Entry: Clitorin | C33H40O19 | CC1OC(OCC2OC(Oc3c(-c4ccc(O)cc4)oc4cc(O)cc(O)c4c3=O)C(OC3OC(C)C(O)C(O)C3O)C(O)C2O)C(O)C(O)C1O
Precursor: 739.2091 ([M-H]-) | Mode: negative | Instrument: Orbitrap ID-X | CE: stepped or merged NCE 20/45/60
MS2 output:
284.031 100 C15H8O6-
255.028 61 C14H7O5-
227.034 31
285.039 17 C15H9O6-
256.036 4 C14H8O5-
151.003 3 C7H3O4-
229.050 3
739.208 2 C33H39O19-
